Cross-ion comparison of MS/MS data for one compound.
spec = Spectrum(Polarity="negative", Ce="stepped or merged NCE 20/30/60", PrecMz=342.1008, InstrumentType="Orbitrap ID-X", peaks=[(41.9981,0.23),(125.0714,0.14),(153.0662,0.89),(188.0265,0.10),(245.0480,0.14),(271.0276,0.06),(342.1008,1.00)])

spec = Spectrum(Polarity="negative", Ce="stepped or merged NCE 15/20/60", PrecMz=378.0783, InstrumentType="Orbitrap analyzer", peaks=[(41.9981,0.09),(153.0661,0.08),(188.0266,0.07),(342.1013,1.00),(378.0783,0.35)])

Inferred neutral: 343.1081 from 342.1008 as [M-H]-; 343.1089 from 378.0783 as [M+Cl]-
Determine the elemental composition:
C18H18ClN3O2
Assign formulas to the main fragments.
from the [M-H]- precursor, 245.0480 C13H10ClN2O-, 188.0265 C11H7ClN-, 153.0662 C7H9N2O2-, 125.0714 C6H9N2O-, 41.9981 CNO-
Write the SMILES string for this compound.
O=C(CNC(=O)c1cncc(-c2ccc(Cl)cc2)c1)NCC1CC1
